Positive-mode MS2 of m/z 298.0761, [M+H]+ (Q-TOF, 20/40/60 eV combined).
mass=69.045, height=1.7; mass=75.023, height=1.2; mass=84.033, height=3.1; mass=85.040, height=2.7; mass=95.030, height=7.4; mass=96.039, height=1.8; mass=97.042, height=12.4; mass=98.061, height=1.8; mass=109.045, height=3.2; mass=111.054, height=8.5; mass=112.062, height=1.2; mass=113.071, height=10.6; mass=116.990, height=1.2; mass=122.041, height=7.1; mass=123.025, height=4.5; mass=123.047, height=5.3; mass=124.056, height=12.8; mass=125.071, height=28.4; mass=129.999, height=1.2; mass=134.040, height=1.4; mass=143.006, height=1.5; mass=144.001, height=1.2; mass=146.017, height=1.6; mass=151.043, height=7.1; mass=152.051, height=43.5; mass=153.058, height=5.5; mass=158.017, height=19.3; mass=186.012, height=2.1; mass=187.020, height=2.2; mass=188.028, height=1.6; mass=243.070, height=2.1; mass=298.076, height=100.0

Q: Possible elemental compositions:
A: C10H14ClF2N3O3 (-1.2 ppm), C13H13ClFN3O2 (+2.7 ppm), C19H8FN3 (-4.7 ppm); 43 CHNOPSFCl formulas within 10 ppm
Q: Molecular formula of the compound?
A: C13H13ClFN3O2
Q: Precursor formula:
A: C13H14ClFN3O2+
Q: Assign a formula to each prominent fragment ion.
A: 158.017 C7H6ClFN+, 152.051 C8H7FNO+, 125.071 C6H9N2O+, 124.056 C7H7FN+, 122.041 C7H5FN+, 113.071 C5H9N2O+, 111.054 C5H7N2O+, 95.030 C6H4F+
Q: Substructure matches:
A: amide; benzene ring; pyrazole; aryl fluoride; aryl chloride
Q: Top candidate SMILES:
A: CCn1cc(OCC(=O)Nc2ccc(F)cc2Cl)cn1
Q: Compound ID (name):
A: N-(2-chloro-4-fluorophenyl)-2-[(1-ethyl-1H-pyrazol-4-yl)oxy]acetamide
